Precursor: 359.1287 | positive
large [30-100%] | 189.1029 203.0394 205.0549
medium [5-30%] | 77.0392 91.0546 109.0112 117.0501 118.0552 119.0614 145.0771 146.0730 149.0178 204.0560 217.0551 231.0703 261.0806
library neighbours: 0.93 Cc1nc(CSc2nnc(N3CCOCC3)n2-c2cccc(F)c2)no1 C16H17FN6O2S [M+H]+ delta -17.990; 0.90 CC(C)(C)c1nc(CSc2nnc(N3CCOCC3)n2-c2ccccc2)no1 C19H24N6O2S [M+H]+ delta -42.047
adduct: [M+H]+
candidate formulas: C16H18N6O2S (+0.6 ppm), C9H20F5N4O3P (+5.9 ppm), C14H17F3N6S (+7.5 ppm); 96 CHNOPSFCl formulas within 10 ppm
formula: C16H18N6O2S
precursor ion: C16H19N6O2S+
fragments: 231.0703 C11H11N4S+, 205.0549 C9H9N4S+, 203.0394 C9H7N4S+
smiles: Cc1nc(CSc2nnc(N3CCOCC3)n2-c2ccccc2)no1
instrument: Bruker timsTOF Pro 2
collision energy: 60 eV
ccs: 182.5
